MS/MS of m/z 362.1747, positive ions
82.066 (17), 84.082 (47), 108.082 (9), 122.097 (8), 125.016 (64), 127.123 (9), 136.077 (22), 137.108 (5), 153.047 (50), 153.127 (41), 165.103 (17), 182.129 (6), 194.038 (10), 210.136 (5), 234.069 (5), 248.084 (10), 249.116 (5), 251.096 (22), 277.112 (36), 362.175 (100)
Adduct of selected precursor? [M+H]+. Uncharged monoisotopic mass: 361.1669. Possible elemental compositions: C13H21F2N7O3 (+0.1 ppm), C18H24ClN5O (+1.3 ppm), C11H20F5N7O (+6.9 ppm); 61 CHNOPSFCl formulas within 10 ppm. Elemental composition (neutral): C18H24ClN5O. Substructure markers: 125.016 = chlorobenzyl, 84.082 = tetrahydropyridinium (piperidine type). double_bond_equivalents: 9. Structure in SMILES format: Cc1c(C(=O)NC(C)(C)c2cccc(Cl)c2)nnn1C1CCNCC1. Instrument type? Bruker timsTOF Pro 2. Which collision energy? 20/40/60 eV combined. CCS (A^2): 202.3.
